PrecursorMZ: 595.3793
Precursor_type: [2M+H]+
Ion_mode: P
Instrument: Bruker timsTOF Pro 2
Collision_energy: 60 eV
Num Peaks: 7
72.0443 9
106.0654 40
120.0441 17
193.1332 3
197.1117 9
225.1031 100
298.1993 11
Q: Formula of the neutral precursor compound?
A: C18H23N3O
Q: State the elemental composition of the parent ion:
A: C36H47N6O2+
Q: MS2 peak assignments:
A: 225.1031 C14H13N2O+, 193.1332 C11H17N2O+, 120.0441 C7H6NO+, 106.0654 C7H8N+, 72.0443 C3H6NO+
Q: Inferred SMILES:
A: CCN(CC)C(=O)c1ccc(NCc2cccnc2C)cc1
